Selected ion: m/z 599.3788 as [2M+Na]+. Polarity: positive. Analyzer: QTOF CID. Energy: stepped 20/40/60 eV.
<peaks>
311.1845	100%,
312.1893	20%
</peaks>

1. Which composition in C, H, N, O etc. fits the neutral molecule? C16H24N4O
